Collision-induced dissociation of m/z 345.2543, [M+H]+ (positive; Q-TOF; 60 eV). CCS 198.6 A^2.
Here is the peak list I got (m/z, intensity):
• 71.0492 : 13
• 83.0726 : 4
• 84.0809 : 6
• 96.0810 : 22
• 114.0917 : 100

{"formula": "C21H32N2O2", "name": "2-[3-(hydroxymethyl)pyrrolidin-1-yl]-1-{4-[2-(4-methylphenyl)ethyl]piperidin-1-yl}ethan-1-one", "smiles": "Cc1ccc(CCC2CCN(C(=O)CN3CCC(CO)C3)CC2)cc1"}
